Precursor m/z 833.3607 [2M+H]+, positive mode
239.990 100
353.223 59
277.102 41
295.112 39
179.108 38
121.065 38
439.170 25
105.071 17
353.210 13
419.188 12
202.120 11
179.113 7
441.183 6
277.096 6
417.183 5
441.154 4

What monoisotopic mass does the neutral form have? 416.1770. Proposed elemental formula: C22H28N2O4S. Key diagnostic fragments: 121.065 = methoxybenzyl. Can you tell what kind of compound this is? Organoheterocyclic compounds / Piperidines. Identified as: N-(4-methoxybenzyl)-1-[(2-methylbenzyl)sulfonyl]piperidine-4-carboxamide. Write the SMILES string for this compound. C(NC(=O)C1CCN(S(=O)(=O)Cc2ccccc2C)CC1)c1ccc(OC)cc1. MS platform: Bruker timsTOF Pro 2. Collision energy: 40 eV. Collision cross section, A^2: 280.3.
